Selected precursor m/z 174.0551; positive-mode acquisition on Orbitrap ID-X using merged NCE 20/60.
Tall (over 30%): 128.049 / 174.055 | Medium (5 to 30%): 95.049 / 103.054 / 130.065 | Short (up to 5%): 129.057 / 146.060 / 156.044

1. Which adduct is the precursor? [M+H]+
2. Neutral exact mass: 173.0477
3. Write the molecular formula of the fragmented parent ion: C10H8NO2+
4. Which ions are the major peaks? 156.044 C10H6NO+, 146.060 C9H8NO+, 130.065 C9H8N+, 129.057 C9H7N+, 128.049 C9H6N+
5. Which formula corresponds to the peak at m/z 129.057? C9H7N+
6. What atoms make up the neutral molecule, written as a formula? C10H7NO2
7. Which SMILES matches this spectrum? c1cncc2c(C(=O)O)cccc12
8. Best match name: Isoquinoline-8-carboxylic acid
